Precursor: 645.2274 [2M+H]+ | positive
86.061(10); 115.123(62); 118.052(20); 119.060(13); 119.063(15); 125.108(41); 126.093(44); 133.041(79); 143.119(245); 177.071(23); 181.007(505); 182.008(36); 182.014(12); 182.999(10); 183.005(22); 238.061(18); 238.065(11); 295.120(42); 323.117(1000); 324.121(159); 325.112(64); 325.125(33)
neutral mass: 322.1100
formula: C14H18N4O3S
fragments: 323.117 C14H19N4O3S+; 181.007 C7H5N2O2S+; 143.119 C7H15N2O+; 126.093 C7H12NO+; 115.123 C6H15N2+
smiles: CN1CCN(S(=O)(=O)c2c[nH]c3ncccc23)C(C)(C)C1=O
name: 1,3,3-trimethyl-4-{1H-pyrrolo[2,3-b]pyridine-3-sulfonyl}piperazin-2-one
instrument: Bruker timsTOF Pro 2
collision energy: 20/40/60 eV combined
ccs: 239.3
